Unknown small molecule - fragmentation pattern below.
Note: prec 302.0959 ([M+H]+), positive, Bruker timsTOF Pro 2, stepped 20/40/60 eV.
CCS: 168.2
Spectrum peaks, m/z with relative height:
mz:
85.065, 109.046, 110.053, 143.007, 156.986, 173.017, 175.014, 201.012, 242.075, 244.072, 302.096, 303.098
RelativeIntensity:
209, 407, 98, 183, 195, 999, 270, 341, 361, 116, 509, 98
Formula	C14H17ClFNO3
Smiles	COC(=O)C(NC1CCCOC1)c1ccc(Cl)c(F)c1
